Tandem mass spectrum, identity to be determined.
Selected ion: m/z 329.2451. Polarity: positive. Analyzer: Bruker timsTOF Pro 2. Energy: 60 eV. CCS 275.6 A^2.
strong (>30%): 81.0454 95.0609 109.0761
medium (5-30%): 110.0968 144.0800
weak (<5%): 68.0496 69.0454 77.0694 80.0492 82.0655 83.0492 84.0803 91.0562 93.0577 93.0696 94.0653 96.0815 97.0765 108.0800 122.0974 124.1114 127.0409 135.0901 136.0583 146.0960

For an [M+H]+ ion, the uncharged species has mass 329.2451 - 1.0073 = 328.2378 Da.
Only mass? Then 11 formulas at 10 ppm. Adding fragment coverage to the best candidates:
C18H28N6 +0.8 ppm, 98%
C15H29FN6O -2.6 ppm, 96%
C17H33ClN4 -4.7 ppm, 94%
C15H32N6S -9.4 ppm, 95%
Fragments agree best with C18H28N6, which has 8 rings plus double bonds and a +0.8 ppm error.
With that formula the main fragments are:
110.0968 C7H12N+, loss of C11H17N5
109.0761 C6H9N2+, loss of C12H20N4
108.0800 C7H10N+, loss of C11H19N5
97.0765 C5H9N2+, loss of C13H20N4
95.0609 C5H7N2+, loss of C13H22N4
91.0562 C7H7+, loss of C11H22N6
81.0454 C4H5N2+, loss of C14H24N4
69.0454 C3H5N2+, loss of C15H24N4
The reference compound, n1ccn(CC)c1CN(Cc1c[nH]nc1C)C1CC12CCNCC2, has the formula C18H28N6.
